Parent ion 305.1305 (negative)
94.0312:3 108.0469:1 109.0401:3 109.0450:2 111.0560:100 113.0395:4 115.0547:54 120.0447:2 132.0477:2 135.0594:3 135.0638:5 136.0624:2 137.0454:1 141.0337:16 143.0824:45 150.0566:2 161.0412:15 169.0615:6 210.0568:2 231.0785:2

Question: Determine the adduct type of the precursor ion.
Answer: [M-H]-
Question: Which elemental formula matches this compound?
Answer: C16H19FN2O3
Question: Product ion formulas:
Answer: 143.0824 C6H11N2O2-; 115.0547 C9H7-; 111.0560 C5H7N2O-
Question: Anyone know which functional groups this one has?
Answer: amide, methoxy, benzene ring, pyrrolidine, aryl fluoride
Question: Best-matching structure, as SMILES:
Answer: COC1CC(C(N)=O)N(C(=O)CC=Cc2ccccc2F)C1
Question: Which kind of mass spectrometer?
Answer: Bruker timsTOF Pro 2
Question: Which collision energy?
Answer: 40 eV
Question: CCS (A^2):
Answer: 178.1
